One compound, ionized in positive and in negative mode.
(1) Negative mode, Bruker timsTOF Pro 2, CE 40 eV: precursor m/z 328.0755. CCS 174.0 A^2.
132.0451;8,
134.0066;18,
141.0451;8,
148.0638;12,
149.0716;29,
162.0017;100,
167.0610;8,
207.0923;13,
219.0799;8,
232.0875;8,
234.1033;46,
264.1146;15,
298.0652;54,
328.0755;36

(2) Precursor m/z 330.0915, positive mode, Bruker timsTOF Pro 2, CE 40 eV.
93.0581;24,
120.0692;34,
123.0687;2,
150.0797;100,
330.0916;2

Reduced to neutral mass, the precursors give 329.0828 from 328.0755 as [M-H]-, 329.0842 from 330.0915 as [M+H]+.
{"formula": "C16H15N3O3S", "fragments": "from the [M-H]- precursor, 298.0652 C15H12N3O2S-, 162.0017 C8H4NOS-, 149.0716 C8H9N2O-, 148.0638 C8H8N2O-, 134.0066 C7H4NS-", "smiles": "Cc1ccc(C#N)cc1S(=O)(=O)Nc1cnc2c(c1)COCC2"}
